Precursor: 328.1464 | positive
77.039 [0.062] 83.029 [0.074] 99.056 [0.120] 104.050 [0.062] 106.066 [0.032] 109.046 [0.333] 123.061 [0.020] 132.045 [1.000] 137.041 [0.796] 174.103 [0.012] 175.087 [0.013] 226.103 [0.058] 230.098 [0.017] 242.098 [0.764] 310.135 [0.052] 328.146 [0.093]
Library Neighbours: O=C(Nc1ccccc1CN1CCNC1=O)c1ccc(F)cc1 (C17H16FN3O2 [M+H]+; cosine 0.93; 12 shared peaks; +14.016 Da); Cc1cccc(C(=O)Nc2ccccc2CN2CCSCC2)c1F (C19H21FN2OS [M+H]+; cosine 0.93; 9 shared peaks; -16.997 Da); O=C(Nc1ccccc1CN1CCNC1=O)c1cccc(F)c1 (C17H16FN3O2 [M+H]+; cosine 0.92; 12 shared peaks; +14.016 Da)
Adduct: [M+H]+
Formula: C18H18FN3O2
Fragments: 242.098 C15H13FNO+, 137.041 C8H6FO+, 109.046 C7H6F+
Rdbe: 11
Smiles: Cc1ccc(F)c(C(=O)Nc2ccccc2CN2CCNC2=O)c1
Name: 2-fluoro-5-methyl-N-{2-[(2-oxoimidazolidin-1-yl)methyl]phenyl}benzamide
Instrument: Bruker timsTOF Pro 2
Collision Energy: 20/40/60 eV combined
Ccs: 175.9
